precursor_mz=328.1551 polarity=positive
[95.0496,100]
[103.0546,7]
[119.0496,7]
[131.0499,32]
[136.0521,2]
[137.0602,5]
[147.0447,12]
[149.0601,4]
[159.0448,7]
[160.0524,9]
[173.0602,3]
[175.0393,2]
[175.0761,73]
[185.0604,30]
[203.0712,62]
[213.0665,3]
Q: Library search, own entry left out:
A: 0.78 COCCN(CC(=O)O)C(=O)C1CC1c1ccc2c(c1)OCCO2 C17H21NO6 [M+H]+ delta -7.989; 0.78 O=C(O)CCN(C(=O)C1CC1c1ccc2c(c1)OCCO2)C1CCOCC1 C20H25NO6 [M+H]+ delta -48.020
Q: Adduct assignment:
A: [M+H]+
Q: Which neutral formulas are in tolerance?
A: C19H21NO4 (+2.3 ppm), C14H21F4NO3 (+6.3 ppm), C14H27F2NOS2 (-7.3 ppm), C9H23Cl2N9 (+7.6 ppm); 38 CHNOPSFCl formulas within 10 ppm
Q: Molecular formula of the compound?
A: C19H21NO4
Q: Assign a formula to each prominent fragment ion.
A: 203.0712 C12H11O3+; 185.0604 C12H9O2+; 175.0761 C11H11O2+; 131.0499 C9H7O+; 95.0496 C6H7O+
Q: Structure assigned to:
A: 2-(2,3-dihydro-1,4-benzodioxin-6-yl)-N-methyl-N-[(5-methylfuran-2-yl)methyl]cyclopropane-1-carboxamide
Q: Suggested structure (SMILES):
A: Cc1ccc(CN(C)C(=O)C2CC2c2ccc3c(c2)OCCO3)o1
Q: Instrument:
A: Bruker timsTOF Pro 2
Q: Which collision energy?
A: 40 eV
Q: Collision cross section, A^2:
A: 180.0
